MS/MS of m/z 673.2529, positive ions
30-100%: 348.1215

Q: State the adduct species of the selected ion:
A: [2M+Na]+
Q: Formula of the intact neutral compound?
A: C19H19NO4
Q: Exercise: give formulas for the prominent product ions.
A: 348.1215 C19H19NNaO4+
Q: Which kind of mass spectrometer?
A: Bruker timsTOF Pro 2
Q: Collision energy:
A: stepped 20/40/60 eV
Q: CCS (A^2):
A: 234.4
